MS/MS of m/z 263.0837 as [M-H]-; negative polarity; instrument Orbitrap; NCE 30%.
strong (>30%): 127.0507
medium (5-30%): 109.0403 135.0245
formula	C13H13FN2O3
fragments	127.0507 C5H7N2O2-, 109.0403 C5H5N2O-
smiles	O=C1CCC(NC(=O)Cc2ccc(F)cc2)C(=O)N1
